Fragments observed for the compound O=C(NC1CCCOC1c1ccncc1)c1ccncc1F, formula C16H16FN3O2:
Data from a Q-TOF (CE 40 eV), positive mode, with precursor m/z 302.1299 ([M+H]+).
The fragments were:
# BIG PEAKS [30-100%]
134.0606 [C8H8NO+] / 162.0916 [C10H12NO+]
# MID-SIZE PEAKS [5-30%]
106.0656 [C7H8N+]
# SMALL PEAKS [0-5%]
124.0199 [C6H3FNO+]
Ion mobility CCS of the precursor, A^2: 170.6
